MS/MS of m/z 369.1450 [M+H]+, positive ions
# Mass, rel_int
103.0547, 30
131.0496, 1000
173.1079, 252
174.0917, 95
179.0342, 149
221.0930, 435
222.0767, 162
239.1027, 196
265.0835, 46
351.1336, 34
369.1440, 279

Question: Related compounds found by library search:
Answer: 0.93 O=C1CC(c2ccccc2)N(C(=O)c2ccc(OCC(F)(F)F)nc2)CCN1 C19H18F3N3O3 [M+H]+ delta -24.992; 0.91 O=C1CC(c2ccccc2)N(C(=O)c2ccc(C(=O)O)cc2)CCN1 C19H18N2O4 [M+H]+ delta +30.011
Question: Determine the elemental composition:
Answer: C20H20N2O5
Question: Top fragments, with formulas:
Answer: 265.0835 C12H13N2O5+, 239.1027 C11H15N2O4+, 222.0767 C11H12NO4+, 221.0930 C11H13N2O3+, 179.0342 C9H7O4+, 174.0917 C11H12NO+, 173.1079 C11H13N2+, 131.0496 C9H7O+
Question: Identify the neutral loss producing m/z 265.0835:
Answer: C8H8
Question: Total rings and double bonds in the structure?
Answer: 12
Question: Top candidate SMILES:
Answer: O=C(O)COc1cccc(C(=O)N2CCNC(=O)CC2c2ccccc2)c1
Question: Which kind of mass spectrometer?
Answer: Bruker timsTOF Pro 2
Question: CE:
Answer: 20 eV
Question: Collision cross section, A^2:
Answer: 199.4
